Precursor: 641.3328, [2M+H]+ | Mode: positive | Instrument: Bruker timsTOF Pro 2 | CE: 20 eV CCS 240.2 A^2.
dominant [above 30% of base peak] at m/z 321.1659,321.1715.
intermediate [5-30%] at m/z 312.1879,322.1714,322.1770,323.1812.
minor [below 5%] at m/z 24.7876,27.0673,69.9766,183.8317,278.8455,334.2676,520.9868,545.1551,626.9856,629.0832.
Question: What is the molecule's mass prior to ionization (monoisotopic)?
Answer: 320.1637
Question: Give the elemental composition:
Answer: C19H20N4O
Question: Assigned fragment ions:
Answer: 321.1715 C19H21N4O+
